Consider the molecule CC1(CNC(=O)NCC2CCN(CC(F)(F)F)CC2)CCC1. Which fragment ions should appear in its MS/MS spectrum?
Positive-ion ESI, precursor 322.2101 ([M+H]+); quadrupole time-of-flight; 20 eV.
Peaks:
LARGE [above 30% of base peak] at m/z 223.1058.
MEDIUM [5-30%] at m/z 100.1129 180.1002 322.2105.
SMALL [below 5%] at m/z 197.1265.
Ion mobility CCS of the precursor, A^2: 173.7
